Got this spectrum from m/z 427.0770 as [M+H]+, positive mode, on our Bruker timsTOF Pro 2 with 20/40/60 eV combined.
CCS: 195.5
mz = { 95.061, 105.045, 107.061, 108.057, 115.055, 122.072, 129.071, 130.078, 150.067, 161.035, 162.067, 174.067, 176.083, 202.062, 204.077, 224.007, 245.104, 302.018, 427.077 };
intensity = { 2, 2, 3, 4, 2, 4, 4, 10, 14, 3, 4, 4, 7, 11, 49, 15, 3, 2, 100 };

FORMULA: C20H19BrN4O2
SMILES: c1cc(=O)n(-c2cnn(C)c2)cc1C(=O)N1Cc2cc(Br)ccc2CC1C
